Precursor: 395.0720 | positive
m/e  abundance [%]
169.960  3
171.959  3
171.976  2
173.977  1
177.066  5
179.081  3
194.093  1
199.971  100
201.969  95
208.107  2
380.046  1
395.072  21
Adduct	[M+H]+
Formula	C16H19BrN4O3
Fragments	199.971 C7H7BrNO+, 179.081 C9H11N2O2+, 177.066 C9H9N2O2+, 169.960 C6H5BrN+
Smiles	COc1ncc(Br)cc1CNC(=O)c1n[nH]c2c1CC(C)OC2C
Instrument	Bruker timsTOF Pro 2
Collision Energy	20 eV
Ccs	187.5
